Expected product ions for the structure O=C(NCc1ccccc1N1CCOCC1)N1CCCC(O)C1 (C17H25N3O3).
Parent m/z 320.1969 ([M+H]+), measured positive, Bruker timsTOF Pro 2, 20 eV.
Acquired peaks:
strong (>30%): 219.113 [C12H15N2O2+] 320.197 [C17H26N3O3+]
medium (5-30%): 102.092 [C5H12NO+] 128.071 [C6H10NO2+] 164.107 [C10H14NO+] 176.108 [C11H14NO+]
CCS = 172.8
